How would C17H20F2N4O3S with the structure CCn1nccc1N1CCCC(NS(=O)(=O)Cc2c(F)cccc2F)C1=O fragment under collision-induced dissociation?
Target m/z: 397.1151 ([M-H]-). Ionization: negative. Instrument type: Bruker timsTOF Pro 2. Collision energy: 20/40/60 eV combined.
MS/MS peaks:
m/z | Rel. Int. (%) | assignment
63.9630 | 15 | O2S-
82.0418 | 9 | 
127.0371 | 34 | C7H5F2-
136.0874 | 10 | C7H10N3-
138.0356 | 9 | 
160.0568 | 40 | 
285.1515 | 30 | 
313.1469 | 41 | 
329.1422 | 100 | 
397.1150 | 79 | C17H19F2N4O3S-
